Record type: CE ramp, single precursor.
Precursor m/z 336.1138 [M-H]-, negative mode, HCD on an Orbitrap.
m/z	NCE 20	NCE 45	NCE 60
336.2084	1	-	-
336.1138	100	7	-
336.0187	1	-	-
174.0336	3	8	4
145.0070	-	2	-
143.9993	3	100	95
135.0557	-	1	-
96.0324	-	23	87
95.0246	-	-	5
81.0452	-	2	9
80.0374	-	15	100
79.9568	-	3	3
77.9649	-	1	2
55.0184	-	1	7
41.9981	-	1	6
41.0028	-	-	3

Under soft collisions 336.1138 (C14H18N5O3S-) leads; under hard collisions 80.0374 (C4H4N2-) leads.
Question: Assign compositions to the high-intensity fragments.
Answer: 80.0374 C4H4N2-
Question: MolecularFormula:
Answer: C14H19N5O3S
Question: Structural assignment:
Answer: COc1ccnc(N2CCN(S(=O)(=O)c3cn[nH]c3C)CC2)c1
